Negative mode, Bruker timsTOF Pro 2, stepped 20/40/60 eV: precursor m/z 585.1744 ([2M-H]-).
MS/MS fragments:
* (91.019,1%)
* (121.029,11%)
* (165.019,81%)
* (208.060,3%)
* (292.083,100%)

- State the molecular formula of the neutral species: C14H15NO6
- Parent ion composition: C28H29N2O12-
- Proposed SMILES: O=C(O)CC1CN(C(=O)c2ccc3c(c2)OCO3)CCO1
